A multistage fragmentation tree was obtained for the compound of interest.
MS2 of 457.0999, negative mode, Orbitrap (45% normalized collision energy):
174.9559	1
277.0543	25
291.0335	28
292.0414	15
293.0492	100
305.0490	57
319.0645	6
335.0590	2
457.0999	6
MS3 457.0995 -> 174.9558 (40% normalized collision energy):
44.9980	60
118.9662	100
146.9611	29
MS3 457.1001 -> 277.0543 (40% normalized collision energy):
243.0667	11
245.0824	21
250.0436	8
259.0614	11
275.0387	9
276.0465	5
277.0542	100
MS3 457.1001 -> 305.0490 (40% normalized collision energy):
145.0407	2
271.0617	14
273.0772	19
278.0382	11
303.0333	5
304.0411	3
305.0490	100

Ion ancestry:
C21H21N4O4S2- -(C5H12O3S)-> C16H9N4OS-
Which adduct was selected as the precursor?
[M-H]-
Which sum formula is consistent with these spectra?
C21H22N4O4S2
Classification:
Organoheterocyclic compounds > Diazanaphthalenes > Benzodiazines
Structure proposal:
CC(C)(C)S(=O)(=O)c1cc2c(Nc3ccc4scnc4c3)ncnc2cc1OCCO
Name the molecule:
RIP2 kinase inhibitor 1
